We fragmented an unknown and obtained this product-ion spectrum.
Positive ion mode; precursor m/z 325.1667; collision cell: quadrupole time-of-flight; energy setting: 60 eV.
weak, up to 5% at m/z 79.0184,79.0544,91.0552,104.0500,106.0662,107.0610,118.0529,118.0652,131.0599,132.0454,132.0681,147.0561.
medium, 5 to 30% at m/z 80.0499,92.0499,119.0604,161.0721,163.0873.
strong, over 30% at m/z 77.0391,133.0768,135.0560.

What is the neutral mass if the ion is [M+H]+? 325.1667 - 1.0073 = 324.1594 Da.
Tolerance 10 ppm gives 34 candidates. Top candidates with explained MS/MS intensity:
C15H21FN4O3 -1.1 ppm, 100%
C18H20N4O2 +2.5 ppm, 100%
C16H25N2O3P -2.6 ppm, 100%
C17H25ClN2O2 -3.2 ppm, 100%
C13H21ClN8 +5.1 ppm, 100%
Both C18H20N4O2 and C13H21ClN8 account for the product ions equally. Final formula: C18H20N4O2 (+2.5 ppm, RDBE 11).
MS2 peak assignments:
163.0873 C9H11N2O+, loss of C9H10N2O
161.0721 C9H9N2O+, loss of C9H12N2O
135.0560 C7H7N2O+, loss of C11H14N2O
133.0768 C8H9N2+, loss of C10H12N2O2
92.0499 C6H6N+, loss of C12H15N3O2
80.0499 C5H6N+, loss of C13H15N3O2
77.0391 C6H5+, loss of C12H16N4O2; phenyl
Putative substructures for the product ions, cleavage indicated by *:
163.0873 *C(=O)c1cc(C2CC2)nn1CC
161.0721 *N1CC(=O)N(C)c2ccccc21
135.0560 *C(=O)c1cc(C2CC2)nn1*
133.0768 *c1cc(C2CC2)nn1CC
Structure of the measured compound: 4-(3-cyclopropyl-1-ethyl-1H-pyrazole-5-carbonyl)-1-methyl-1,2,3,4-tetrahydroquinoxalin-2-one, C18H20N4O2, CCn1nc(C2CC2)cc1C(=O)N1CC(=O)N(C)c2ccccc21.
Other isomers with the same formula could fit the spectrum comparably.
